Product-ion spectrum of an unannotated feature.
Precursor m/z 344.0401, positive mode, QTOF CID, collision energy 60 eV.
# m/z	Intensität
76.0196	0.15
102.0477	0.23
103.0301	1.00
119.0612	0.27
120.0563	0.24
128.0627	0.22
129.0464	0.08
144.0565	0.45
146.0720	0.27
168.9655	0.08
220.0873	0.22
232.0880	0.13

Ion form [M+H]+; neutral M computed as 344.0401 - 1.0073 = 343.0328.
Allowing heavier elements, C16H14BrN3O fits at +2.3 ppm (RDBE 11).
Taking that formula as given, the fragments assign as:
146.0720 C8H8N3+, loss of C8H7BrO
144.0565 C8H6N3+, loss of C8H9BrO
120.0563 C6H6N3+, loss of C10H9BrO
119.0612 C7H7N2+, loss of C9H8BrNO
103.0301 C6H3N2+, loss of C10H12BrNO
Substructures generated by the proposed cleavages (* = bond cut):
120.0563 *N(*)c1ccc(C#N)cn1
103.0301 *c1ccc(C#N)cn1
Assigned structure N#Cc1ccc(N2CCOC(c3ccccc3Br)C2)nc1; molecular formula C16H14BrN3O.
